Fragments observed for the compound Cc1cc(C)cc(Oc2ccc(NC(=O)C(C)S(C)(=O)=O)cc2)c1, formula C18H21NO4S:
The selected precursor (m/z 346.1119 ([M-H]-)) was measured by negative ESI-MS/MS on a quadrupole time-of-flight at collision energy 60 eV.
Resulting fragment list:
**Major [above 30% of base peak]** 78.985 91.993 107.016
**Moderate [5-30%]** 63.962 73.982 77.977
**Minor [below 5%]** 134.025
CCS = 217.7
